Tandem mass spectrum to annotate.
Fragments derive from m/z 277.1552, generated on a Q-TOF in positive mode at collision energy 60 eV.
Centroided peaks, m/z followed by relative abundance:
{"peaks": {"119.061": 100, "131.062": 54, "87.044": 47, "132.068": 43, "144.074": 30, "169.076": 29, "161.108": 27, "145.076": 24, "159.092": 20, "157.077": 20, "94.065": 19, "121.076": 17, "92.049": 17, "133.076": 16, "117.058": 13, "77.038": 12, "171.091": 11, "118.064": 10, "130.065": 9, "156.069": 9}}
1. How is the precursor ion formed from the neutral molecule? [M+H]+
2. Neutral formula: C15H20N2O3
3. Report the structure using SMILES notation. C(=O)(Nc1ccccc1N1CCCC1)C1COCCO1
4. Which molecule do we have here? N-[2-(pyrrolidin-1-yl)phenyl]-1,4-dioxane-2-carboxamide
